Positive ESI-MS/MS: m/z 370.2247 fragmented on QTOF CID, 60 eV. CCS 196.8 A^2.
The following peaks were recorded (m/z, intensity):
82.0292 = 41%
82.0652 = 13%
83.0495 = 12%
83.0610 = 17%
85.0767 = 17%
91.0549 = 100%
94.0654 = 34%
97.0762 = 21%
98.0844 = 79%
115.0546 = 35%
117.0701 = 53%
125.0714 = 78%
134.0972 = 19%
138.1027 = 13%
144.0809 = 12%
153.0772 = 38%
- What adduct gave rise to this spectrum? [M+H]+
- Monoisotopic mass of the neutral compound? 369.2165
- Deduce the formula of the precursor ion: C20H28N5O2+
- Assign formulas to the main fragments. 125.0714 C6H9N2O+; 117.0701 C9H9+; 98.0844 C5H10N2+; 91.0549 C7H7+; 82.0292 C4H4NO+
- Determine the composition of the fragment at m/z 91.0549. C7H7+
- How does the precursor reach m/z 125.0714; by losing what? C14H19N3O
- List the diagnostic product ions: 91.0549 = benzyl/tropylium
- What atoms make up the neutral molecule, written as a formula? C20H27N5O2
- How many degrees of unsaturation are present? 10
- Which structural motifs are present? amide; tertiary amine; benzene ring; piperazine
- What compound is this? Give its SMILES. c1cccc(CC2CN(C(=O)c3cn(C4CCOCC4)nn3)CCN2C)c1
